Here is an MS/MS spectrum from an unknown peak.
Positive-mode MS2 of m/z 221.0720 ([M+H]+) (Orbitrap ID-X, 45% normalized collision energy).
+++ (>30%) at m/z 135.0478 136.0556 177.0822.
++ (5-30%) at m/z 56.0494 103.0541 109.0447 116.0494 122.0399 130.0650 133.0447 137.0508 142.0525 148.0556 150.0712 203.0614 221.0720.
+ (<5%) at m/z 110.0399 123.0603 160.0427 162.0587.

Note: [M+H]+ assumed; M = 221.0720 - 1.0073 = 220.0647 Da.
Candidate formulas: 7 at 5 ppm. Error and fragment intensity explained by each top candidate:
C11H9FN2O2 -0.4 ppm, 100%
C12H13O2P -2.7 ppm, 18%
C13H13ClO -3.5 ppm, 4%
C6H10ClFN6 +3.5 ppm, 20%
C14H8N2O +4.8 ppm, 19%
Only C11H9FN2O2 explains m/z 177.0822, assigning it to C10H10FN2+; C6H10ClFN6 does not.
The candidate C11H9FN2O2 wins on explained fragment intensity; error -0.4 ppm, RDBE 8.
Major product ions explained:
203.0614 C11H8FN2O+, loss of water (H2O)
177.0822 C10H10FN2+, loss of carbon dioxide (CO2)
162.0587 C9H7FN2+, loss of C2H3O2
160.0427 C9H5FN2+, loss of C2H5O2
142.0525 C9H6N2+, loss of C2H4FO2
109.0447 C7H6F+, loss of C4H4N2O2; fluorobenzyl
These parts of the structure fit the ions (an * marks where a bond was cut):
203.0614 *C(=O)c1cnn(-c2ccccc2F)c1C
177.0822 *c1cnn(-c2ccccc2F)c1C
162.0587 *c1cnn(-c2ccccc2F)c1*
160.0427 *c1cnn(-c2ccccc2F)c1*
Pretty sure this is Cc1c(C(=O)O)cnn1-c1ccccc1F - formula checks out as C11H9FN2O2.
